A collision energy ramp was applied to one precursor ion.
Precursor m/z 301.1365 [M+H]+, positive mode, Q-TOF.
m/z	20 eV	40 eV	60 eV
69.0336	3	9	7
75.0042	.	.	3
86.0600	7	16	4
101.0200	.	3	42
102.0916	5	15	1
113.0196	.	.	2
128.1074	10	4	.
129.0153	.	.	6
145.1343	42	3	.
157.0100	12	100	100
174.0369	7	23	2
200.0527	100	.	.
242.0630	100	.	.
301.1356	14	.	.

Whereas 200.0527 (C9H8F2NO2+) is the most intense fragment under gentle conditions, 157.0100 (C7H3F2O2+) prevails under harsh ones.
- Fragment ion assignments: 242.0630 C11H10F2NO3+, 200.0527 C9H8F2NO2+, 174.0369 C7H6F2NO2+, 157.0100 C7H3F2O2+, 145.1343 C7H17N2O+, 128.1074 C7H14NO+, 102.0916 C5H12NO+, 101.0200 C5H3F2+
- what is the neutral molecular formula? C14H18F2N2O3
- Report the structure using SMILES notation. CC(C)NC(=O)CC(C)NC(=O)c1c(O)cc(F)cc1F
